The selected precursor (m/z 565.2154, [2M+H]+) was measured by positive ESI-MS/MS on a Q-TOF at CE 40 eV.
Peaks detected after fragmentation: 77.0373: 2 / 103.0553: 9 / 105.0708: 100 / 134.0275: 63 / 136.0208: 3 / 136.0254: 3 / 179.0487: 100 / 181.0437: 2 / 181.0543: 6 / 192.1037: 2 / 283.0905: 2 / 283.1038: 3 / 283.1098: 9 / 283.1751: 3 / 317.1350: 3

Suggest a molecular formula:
C13H18N2O3S
Write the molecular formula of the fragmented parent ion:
C26H37N4O6S2+
Note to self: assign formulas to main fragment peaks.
179.0487 C5H11N2O3S+, 134.0275 C4H8NO2S+, 105.0708 C8H9+
Can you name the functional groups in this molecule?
amide; sulfonamide; benzene ring
Structure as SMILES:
CC(NC(=O)CN1CCCS1(=O)=O)c1ccccc1
